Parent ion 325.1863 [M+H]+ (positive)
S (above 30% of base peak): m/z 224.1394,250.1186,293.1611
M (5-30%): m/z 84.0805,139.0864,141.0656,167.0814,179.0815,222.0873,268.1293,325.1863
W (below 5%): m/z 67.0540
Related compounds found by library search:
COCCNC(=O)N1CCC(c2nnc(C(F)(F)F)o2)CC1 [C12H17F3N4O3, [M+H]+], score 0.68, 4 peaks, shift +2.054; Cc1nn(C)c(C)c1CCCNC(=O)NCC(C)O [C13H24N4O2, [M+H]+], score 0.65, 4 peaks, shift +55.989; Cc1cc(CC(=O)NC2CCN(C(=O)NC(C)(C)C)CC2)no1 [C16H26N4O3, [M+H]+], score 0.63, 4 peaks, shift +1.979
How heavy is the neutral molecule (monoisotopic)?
324.1798
State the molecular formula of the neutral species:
C15H24N4O4
Give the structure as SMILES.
C(CNC(=O)N1CCC(N2CC(=O)N(C3CC3)C2=O)CC1)OC
MS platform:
Orbitrap ID-X
CE:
NCE 30
